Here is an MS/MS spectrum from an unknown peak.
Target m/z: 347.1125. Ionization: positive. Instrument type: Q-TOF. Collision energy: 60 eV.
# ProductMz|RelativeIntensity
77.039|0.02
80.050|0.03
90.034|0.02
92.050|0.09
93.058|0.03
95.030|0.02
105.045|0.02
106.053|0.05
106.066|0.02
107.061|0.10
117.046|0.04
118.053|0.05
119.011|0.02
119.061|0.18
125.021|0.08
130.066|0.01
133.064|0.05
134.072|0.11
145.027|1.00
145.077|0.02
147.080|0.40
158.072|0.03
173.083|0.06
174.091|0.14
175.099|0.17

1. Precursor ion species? [M+H]+
2. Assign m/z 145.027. C7H4F3+
3. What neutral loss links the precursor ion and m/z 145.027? C10H10N4O
4. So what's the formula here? C17H13F3N4O
5. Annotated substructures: amide, benzene ring, aryl fluoride
6. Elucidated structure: Cc1nc(-c2cccc(NC(=O)Cc3cc(F)c(F)cc3F)c2)n[nH]1
